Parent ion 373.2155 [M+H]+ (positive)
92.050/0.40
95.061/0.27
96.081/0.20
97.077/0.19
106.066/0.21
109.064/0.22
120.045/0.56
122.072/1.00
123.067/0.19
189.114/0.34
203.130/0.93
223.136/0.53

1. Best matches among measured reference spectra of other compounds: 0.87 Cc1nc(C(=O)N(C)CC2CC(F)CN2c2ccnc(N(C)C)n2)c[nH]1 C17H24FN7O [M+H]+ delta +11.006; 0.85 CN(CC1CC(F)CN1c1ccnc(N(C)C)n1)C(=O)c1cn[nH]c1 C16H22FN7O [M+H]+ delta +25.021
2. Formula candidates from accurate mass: C19H25FN6O (+2.2 ppm), C19H33O5P (+4.5 ppm), C15H31ClF2N4O2 (-5.7 ppm), C16H35ClFN2O2P (-7.1 ppm); 54 CHNOPSFCl formulas within 10 ppm
3. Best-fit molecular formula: C19H25FN6O
4. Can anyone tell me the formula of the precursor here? C19H26FN6O+
5. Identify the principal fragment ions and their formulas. 223.136 C11H16FN4+, 189.114 C10H13N4+, 123.067 C5H7N4+, 122.072 C6H8N3+, 120.045 C7H6NO+, 96.081 C6H10N+, 92.050 C6H6N+
6. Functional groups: amide, pyridine, pyrrolidine, pyrimidine
7. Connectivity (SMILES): CN(CC1CC(F)CN1c1ccnc(N(C)C)n1)C(=O)Cc1cccnc1
8. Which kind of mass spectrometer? Bruker timsTOF Pro 2
9. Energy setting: 60 eV
10. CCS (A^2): 180.8
